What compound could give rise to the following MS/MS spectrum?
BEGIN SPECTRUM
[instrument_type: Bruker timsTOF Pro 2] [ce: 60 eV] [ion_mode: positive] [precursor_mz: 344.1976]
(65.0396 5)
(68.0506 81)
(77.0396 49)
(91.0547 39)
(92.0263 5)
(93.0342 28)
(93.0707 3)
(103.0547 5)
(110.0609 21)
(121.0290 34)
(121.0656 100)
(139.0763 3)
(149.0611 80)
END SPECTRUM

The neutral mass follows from [M+H]+ as 344.1976 - 1.0073 = 343.1903 Da.
A 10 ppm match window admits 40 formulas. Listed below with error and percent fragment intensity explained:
C12H25N9OS +0.1 ppm, 100%
C16H26FN3O4 -1.2 ppm, 100%
C19H25N3O3 +2.1 ppm, 100%
Tied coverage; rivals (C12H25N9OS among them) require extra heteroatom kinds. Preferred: C19H25N3O3, +2.1 ppm, RDBE 9.
Fragments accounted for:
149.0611 C9H9O2+, loss of C10H17N3O
121.0656 C8H9O+, loss of C11H17N3O2
91.0547 C7H7+, loss of C12H19N3O3
77.0396 C6H5+, loss of C13H21N3O3; phenyl
68.0506 C4H6N+, loss of C15H20N2O3
Bond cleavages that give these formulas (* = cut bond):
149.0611 *C(=O)c1cccc(OCC)c1
121.0656 *c1cccc(OCC)c1
77.0396 *c1cccc(*)c1
Pretty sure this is 1-[(3,5-dimethyl-1,2-oxazol-4-yl)methyl]-4-(3-ethoxybenzoyl)piperazine, C19H25N3O3, SMILES CCOc1cccc(C(=O)N2CCN(Cc3c(C)noc3C)CC2)c1.
